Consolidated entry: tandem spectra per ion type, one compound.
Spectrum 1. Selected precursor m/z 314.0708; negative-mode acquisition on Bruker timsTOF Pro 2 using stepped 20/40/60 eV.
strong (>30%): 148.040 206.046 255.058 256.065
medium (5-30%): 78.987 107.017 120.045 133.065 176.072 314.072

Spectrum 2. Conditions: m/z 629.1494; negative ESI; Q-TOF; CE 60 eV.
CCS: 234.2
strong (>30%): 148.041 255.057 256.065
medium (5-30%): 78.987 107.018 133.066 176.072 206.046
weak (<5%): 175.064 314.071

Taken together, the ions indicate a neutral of 315.0781 from 314.0708 as [M-H]-, 315.0783 from 629.1494 as [2M-H]-.
So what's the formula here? C13H17NO6S
For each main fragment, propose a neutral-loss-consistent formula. from the [2M-H]- precursor, 256.065 C11H14NO4S-; 206.046 C10H8NO4-; 176.072 C10H10NO2-; 148.041 C8H6NO2-; 78.987 CH3O2S-
SMILES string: Cc1cc(OCC(=O)O)ccc1NC(=O)C(C)S(C)(=O)=O
